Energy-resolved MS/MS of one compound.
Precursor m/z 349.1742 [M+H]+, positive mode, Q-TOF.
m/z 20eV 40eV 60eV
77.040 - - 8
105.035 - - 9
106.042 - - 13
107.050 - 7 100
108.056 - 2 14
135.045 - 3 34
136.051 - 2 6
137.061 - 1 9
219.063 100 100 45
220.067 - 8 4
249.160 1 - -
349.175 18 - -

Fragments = 219.063 C10H10F3O2+
Formula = C16H23F3N2O3
Name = {[3-methoxy-4-(2,2,2-trifluoroethoxy)phenyl]methyl}[(4-methylmorpholin-2-yl)methyl]amine
Smiles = COc1cc(CNCC2CN(C)CCO2)ccc1OCC(F)(F)F
